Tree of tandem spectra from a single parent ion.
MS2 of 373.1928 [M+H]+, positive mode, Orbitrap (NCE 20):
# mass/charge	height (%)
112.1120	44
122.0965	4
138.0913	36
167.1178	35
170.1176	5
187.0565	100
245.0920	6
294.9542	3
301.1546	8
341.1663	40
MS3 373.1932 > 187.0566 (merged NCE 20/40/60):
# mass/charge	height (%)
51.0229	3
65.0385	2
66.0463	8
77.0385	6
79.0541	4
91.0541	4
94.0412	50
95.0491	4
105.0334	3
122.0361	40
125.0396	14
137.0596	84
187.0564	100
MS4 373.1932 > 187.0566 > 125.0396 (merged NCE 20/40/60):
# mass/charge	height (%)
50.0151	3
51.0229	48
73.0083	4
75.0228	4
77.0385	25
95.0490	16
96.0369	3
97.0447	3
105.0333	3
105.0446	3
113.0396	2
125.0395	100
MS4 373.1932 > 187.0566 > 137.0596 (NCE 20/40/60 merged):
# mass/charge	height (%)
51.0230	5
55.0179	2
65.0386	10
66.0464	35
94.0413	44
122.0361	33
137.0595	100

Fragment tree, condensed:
C18H27F2N2O4+ -(C9H18N2O2)-> C9H9F2O2+ -(C2H3FO)-> C7H6FO+
C18H27F2N2O4+ -(C9H18N2O2)-> C9H9F2O2+ -(CF2)-> C8H9O2+
{"formula": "C18H26F2N2O4", "smiles": "COc1ccc(CNC(=O)N2CCCC(C)(OC)CC2)cc1OC(F)F"}
